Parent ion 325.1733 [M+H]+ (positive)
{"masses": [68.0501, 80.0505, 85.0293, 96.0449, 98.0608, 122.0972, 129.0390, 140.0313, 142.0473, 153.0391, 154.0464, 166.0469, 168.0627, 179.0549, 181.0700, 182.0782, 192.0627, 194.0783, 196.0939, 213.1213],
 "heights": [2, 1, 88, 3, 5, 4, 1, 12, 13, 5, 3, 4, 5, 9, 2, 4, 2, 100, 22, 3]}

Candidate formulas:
C17H22F2N2O2 (+3.4 ppm), C17H25FN2OS (-3.5 ppm), C11H24N4O7 (+4.7 ppm), C12H23ClF2N6 (+6.0 ppm), C9H24N8O3S (-9.8 ppm); 32 CHNOPSFCl formulas within 10 ppm
Formula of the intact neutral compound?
C17H22F2N2O2
In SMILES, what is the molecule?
CCOC1CC1C(=O)NCC1CCN(c2ccc(F)c(F)c2)C1
Which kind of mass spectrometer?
Bruker timsTOF Pro 2
CE:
40 eV
CCS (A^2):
177.7
